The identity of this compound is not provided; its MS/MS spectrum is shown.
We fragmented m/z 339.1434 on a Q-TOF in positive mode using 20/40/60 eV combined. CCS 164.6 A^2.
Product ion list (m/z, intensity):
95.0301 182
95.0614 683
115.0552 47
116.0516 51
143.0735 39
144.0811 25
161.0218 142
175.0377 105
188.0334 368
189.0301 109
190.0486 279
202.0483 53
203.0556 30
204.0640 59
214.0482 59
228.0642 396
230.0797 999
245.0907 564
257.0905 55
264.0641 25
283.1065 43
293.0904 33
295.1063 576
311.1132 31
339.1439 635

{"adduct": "[M+H]+", "formula": "C16H17F3N4O", "smiles": "c1c(OC(F)(F)F)cccc1N1CCC(NCc2cncnc2)C1"}
